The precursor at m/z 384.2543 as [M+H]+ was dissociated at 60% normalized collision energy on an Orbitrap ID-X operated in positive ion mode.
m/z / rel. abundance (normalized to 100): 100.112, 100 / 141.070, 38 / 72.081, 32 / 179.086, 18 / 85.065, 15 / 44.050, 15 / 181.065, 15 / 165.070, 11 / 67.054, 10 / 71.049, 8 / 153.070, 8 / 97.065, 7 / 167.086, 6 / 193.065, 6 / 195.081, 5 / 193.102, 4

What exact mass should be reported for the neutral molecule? 383.2460
Identify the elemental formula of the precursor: C24H34NO3+
Main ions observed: 141.070 C11H9+; 100.112 C6H14N+; 72.081 C4H10N+
Composition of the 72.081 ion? C4H10N+
Q: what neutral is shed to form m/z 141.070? C13H25NO3
Write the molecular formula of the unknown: C24H33NO3
Degree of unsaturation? 9
What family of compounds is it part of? Benzenoids > Naphthalenes
Which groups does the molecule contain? ester; tertiary amine; benzene ring
Which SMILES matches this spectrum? CCN(CC)CCOC(=O)C(Cc1cccc2ccccc12)CC1CCCO1
